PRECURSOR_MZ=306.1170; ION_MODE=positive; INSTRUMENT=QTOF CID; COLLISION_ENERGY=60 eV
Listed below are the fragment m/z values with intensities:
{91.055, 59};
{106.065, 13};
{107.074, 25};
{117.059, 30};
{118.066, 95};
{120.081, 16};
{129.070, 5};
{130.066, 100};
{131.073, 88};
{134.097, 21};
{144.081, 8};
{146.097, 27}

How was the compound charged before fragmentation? [M+H]+. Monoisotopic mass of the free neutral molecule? 305.1086. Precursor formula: C16H20NO3S+. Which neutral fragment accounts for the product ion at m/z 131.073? C7H11O3S. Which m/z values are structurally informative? 91.055 = benzyl/tropylium. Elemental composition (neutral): C16H19NO3S. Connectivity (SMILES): O=S(=O)(Cc1ccccc1NCCCO)c1ccccc1.
